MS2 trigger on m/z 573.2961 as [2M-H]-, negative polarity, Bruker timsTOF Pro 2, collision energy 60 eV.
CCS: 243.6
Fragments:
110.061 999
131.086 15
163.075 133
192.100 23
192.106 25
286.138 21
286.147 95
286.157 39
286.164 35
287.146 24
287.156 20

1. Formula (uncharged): C17H21NO3
2. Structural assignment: Cc1cccc(CC(CNC(=O)C2CC=CC2)C(=O)O)c1
